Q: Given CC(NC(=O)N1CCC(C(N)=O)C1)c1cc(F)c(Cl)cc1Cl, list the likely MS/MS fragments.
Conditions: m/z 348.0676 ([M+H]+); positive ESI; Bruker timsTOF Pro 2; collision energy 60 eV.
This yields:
Dominant [over 30%]:
70.066 [C4H8N+]	98.061 [C5H8NO+]	120.038 [C8H5F+]	124.040 [C6H6NO2+]	135.000 [C8H4Cl+]	155.006 [C8H5ClF+]	156.014 [C8H6ClF+]
Intermediate [5 to 30%]:
68.050 [C4H6N+]	86.061 [C4H8NO+]	96.045	99.023	119.030 [C8H4F+]	136.008	163.006	170.977 [C8H5Cl2+]	190.983 [C8H6Cl2F+]
Collision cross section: 174.7
